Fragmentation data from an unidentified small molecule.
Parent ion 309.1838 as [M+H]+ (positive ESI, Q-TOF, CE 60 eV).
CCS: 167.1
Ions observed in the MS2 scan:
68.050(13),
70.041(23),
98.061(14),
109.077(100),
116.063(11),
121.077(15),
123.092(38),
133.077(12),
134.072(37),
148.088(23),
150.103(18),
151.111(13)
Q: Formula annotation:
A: C14H21FN6O
Q: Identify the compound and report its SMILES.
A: Cc1n[nH]c(C)c1C1COCCN1Cc1ncnn1CCF
